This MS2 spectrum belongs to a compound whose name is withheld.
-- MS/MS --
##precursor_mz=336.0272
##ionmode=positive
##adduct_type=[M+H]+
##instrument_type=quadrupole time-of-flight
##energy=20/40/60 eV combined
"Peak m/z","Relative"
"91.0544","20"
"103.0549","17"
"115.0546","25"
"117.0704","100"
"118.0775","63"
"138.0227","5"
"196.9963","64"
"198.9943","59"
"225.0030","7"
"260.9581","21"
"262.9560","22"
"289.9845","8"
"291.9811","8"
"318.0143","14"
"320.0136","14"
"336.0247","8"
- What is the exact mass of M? 335.0191
- Assignment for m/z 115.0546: C9H7+
- Going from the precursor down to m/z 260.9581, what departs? C3H9NO
- Formula: C12H18BrNO3S
- Calculate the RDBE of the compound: 4
- Annotated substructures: alcohol; sulfonamide; benzene ring; aryl bromide
- Any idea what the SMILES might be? Cc1cc(C)c(S(=O)(=O)NCCCO)c(C)c1Br
